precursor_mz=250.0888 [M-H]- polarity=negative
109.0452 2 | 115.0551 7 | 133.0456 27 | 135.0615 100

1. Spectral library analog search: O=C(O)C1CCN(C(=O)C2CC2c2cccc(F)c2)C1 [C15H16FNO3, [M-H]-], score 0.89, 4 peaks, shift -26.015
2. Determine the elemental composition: C13H14FNO3
3. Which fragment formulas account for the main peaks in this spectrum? 135.0615 C9H8F-, 133.0456 C9H6F-, 115.0551 C9H7-
4. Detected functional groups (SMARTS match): carboxylic acid; amide; benzene ring; pyrrolidine; aryl fluoride
5. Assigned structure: CC(=O)N1CC(C(=O)O)C(c2cccc(F)c2)C1
6. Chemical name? rac-(3R,4S)-1-acetyl-4-(3-fluorophenyl)pyrrolidine-3-carboxylic acid
7. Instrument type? Bruker timsTOF Pro 2
8. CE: 40 eV
9. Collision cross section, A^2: 158.4
